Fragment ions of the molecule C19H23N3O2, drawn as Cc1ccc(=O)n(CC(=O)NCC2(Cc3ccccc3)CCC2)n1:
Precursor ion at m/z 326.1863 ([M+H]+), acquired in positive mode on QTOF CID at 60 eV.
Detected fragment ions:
66.0344 (2), 68.0498 (3), 80.0499 (5) <C5H6N+>, 81.0446 (3) <C4H5N2+>, 91.0550 (23) <C7H7+>, 93.0456 (3) <C5H5N2+>, 94.0295 (2) <C5H4NO+>, 95.0612 (37) <C5H7N2+>, 96.0451 (5), 105.0454 (18) <C6H5N2+>, 121.0403 (3) <C6H5N2O+>, 123.0563 (100) <C6H7N2O+>
CCS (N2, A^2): 174.8
